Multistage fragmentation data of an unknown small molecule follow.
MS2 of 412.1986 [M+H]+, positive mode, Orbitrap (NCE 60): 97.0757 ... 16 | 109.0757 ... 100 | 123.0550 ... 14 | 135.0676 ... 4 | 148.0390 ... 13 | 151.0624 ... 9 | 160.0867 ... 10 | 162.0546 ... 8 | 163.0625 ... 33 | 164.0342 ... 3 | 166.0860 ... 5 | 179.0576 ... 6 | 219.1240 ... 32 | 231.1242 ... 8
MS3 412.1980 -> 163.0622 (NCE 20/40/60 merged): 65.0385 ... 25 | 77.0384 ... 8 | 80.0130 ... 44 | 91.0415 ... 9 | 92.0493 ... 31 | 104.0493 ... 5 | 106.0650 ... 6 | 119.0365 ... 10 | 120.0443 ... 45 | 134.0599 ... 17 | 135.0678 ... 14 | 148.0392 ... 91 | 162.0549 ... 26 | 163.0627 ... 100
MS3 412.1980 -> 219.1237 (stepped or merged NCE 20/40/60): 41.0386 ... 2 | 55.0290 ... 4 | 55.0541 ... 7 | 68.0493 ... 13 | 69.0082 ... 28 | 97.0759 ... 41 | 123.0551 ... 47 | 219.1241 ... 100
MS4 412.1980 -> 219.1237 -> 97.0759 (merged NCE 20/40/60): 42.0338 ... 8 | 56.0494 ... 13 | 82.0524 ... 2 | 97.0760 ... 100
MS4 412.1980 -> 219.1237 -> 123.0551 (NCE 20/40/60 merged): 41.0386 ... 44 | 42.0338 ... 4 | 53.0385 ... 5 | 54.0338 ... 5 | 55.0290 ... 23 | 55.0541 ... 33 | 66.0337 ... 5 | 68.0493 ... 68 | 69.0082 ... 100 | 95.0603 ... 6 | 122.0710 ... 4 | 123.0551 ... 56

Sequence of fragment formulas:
C21H26N5O4+ -(C10H11NO3)-> C11H15N4O+ -(C6H6N2O)-> C5H9N2+
C21H26N5O4+ -(C10H11NO3)-> C11H15N4O+ -(C5H8N2)-> C6H7N2O+
Candidate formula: C21H25N5O4. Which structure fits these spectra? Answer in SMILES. COc1ccc(NC(=O)Cn2c(-n3nc(C)cc3C)nc(C)c(C)c2=O)c(OC)c1.
